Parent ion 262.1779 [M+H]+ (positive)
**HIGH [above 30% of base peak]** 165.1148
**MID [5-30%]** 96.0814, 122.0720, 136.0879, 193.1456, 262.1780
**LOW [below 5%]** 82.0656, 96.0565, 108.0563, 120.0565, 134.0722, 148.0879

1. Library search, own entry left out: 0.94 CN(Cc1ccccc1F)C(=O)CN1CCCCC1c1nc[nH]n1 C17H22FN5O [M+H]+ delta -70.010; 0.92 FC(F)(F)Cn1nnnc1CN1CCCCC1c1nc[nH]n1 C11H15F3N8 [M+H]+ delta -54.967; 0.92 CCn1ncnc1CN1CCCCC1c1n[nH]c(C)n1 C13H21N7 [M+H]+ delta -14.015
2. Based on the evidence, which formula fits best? C12H19N7
3. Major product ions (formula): 193.1456 C10H17N4+; 165.1148 C8H13N4+; 136.0879 C7H10N3+; 122.0720 C6H8N3+; 96.0814 C6H10N+
4. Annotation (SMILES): CCn1ncnc1CN1CCCCC1c1nc[nH]n1
5. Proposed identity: 1-[(1-ethyl-1H-1,2,4-triazol-5-yl)methyl]-2-(1H-1,2,4-triazol-3-yl)piperidine
6. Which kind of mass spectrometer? Bruker timsTOF Pro 2
7. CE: stepped 20/40/60 eV
8. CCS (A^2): 158.6
